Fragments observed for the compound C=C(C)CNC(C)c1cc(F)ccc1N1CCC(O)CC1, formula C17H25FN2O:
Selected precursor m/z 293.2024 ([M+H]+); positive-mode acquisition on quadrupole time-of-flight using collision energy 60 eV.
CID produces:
strong (>30%): 135.049 148.056 150.072 162.072
medium (5-30%): 103.055 109.045 122.043 123.061 124.056 130.066 133.046 161.064 174.072 175.079 176.087 186.072 188.088 189.095 202.103 204.119
Collision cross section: 166.9
